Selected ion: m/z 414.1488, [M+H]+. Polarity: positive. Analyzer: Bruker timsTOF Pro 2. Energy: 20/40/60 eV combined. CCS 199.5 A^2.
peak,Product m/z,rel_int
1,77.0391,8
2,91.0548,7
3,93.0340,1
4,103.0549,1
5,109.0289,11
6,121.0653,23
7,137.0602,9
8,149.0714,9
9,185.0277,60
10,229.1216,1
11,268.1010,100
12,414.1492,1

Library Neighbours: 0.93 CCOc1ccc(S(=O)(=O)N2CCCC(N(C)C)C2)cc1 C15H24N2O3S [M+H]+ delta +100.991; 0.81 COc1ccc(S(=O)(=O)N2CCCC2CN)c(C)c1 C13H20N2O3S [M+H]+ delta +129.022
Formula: C21H23N3O4S
Fragments: 268.1010 C13H18NO3S+; 185.0277 C8H9O3S+; 121.0653 C8H9O+; 91.0548 C7H7+; 77.0391 C6H5+
Name: 1-(4-ethoxybenzenesulfonyl)-2-(3-phenyl-1,2,4-oxadiazol-5-yl)piperidine
Smiles: CCOc1ccc(S(=O)(=O)N2CCCCC2c2nc(-c3ccccc3)no2)cc1
